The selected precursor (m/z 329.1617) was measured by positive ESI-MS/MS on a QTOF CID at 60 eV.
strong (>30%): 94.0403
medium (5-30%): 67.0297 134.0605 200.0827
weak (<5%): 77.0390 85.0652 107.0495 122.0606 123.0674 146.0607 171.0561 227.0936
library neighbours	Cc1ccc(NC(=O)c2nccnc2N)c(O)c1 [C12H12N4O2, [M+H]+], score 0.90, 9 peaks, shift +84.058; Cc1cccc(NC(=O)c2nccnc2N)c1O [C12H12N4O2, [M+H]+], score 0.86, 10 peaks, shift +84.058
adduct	[M+H]+
candidate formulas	C17H20N4O3 (+2.7 ppm), C9H25ClN8OS (-5.0 ppm), C12H26F2N4S2 (-6.9 ppm); 43 CHNOPSFCl formulas within 10 ppm
formula	C17H20N4O3
groups	amide, benzene ring
smiles	C(=O)(Nc1ccc(C)cc1OCC1CCCO1)c1nccnc1N
